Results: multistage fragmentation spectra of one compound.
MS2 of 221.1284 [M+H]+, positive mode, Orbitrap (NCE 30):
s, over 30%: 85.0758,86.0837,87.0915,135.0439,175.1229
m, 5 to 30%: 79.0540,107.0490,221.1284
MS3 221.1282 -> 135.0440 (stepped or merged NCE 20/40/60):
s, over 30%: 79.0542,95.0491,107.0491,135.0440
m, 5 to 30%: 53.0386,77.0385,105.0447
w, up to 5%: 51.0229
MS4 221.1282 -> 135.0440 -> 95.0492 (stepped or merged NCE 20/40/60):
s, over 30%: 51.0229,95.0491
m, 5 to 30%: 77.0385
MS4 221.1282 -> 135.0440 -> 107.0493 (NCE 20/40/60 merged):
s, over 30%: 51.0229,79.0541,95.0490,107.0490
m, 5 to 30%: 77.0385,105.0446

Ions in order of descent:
C12H17N2O2+ -(C4H10N2)-> C8H7O2+ -(C2O)-> C6H7O+
C12H17N2O2+ -(C4H10N2)-> C8H7O2+ -(CO)-> C7H7O+
Formula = C12H16N2O2
Smiles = OC(=O)C(c1ccccc1)N1CCNCC1
